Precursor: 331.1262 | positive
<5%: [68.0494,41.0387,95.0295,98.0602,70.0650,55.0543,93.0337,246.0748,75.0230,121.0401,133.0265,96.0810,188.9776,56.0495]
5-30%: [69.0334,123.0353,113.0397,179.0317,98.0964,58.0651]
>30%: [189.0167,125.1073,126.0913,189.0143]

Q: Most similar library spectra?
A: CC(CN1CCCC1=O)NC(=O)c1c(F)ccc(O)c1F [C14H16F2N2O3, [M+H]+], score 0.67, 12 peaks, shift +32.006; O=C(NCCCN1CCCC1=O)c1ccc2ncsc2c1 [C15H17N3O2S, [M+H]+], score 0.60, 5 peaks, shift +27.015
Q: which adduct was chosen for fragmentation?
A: [M+H]+
Q: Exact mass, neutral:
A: 330.1191
Q: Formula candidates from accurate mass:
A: C21H18N2S (-0.4 ppm), C15H17F3N2O3 (-0.6 ppm), C13H28ClO3PS (+1.2 ppm), C12H24ClFN2O3S (+2.7 ppm), C18H19FN2OS (-3.9 ppm); 36 CHNOPSFCl formulas within 5 ppm
Q: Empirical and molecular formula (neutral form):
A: C15H17F3N2O3
Q: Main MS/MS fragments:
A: 189.0167 C8H4F3O2+; 126.0913 C7H12NO+; 125.1073 C7H13N2+; 98.0964 C6H12N+; 69.0334 C4H5O+; 58.0651 C3H8N+
Q: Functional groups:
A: amide, lactam, benzene ring, trifluoromethyl
Q: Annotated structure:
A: CC(CN1CCCC1=O)NC(=O)c1ccc(OC(F)(F)F)cc1
Q: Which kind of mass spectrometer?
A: Orbitrap ID-X
Q: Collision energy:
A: 60% (normalized)
